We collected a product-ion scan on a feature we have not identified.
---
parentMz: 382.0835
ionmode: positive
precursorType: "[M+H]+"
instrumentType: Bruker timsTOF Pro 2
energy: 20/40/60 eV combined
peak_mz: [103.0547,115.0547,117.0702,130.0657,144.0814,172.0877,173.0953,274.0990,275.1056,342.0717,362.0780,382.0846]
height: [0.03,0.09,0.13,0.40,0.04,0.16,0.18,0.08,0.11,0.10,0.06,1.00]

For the [M+H]+ case the neutral comes to 382.0835 - 1.0073 = 381.0762 Da.
157 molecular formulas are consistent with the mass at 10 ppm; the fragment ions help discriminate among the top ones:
C10H14F2N7O5P 0.0 ppm, 100%
C17H14F3N3O2S +0.9 ppm, 100%
C10H14F3N9S2 -0.9 ppm, 100%
Fragment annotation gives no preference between C17H14F3N3O2S and C10H14F3N9S2; C17H14F3N3O2S is the formula (+0.9 ppm, RDBE 11).
Fragments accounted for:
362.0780 C17H14F2N3O2S+, loss of hydrogen fluoride (FH)
342.0717 C17H13FN3O2S+, loss of F2H2
The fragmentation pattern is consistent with Cc1ccccc1-c1cc(NS(=O)(=O)c2ccccc2C(F)(F)F)[nH]n1, formula C17H14F3N3O2S.
Isomers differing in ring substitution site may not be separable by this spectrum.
